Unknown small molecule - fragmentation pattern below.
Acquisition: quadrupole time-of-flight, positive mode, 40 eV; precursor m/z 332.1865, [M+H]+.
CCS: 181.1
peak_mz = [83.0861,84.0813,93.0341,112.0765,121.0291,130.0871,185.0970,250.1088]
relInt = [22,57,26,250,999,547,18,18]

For [M+H]+ the neutral molecule weighs 332.1865 - 1.0073 = 331.1792.
Exam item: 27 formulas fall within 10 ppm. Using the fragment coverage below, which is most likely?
C12H25N7O2S +0.5 ppm, 99%
C19H25NO4 +2.6 ppm, 100%
C17H22FN5O -4.9 ppm, 99%
C13H26N5O3P +5.7 ppm, 99%
C12H22FN7O3 +7.3 ppm, 100%
Tied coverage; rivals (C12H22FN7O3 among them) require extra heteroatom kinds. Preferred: C19H25NO4, +2.6 ppm, RDBE 8.
Main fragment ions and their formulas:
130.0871 C6H12NO2+, loss of C13H14O2
121.0291 C7H5O2+, loss of C12H21NO2
112.0765 C6H10NO+, loss of C13H16O3
84.0813 C5H10N+, loss of C14H16O4; tetrahydropyridinium (piperidine type)
Confirmed: O=C(O)C1CCN(C(=O)c2ccccc2OC2CCCCC2)CC1 (C19H25NO4).
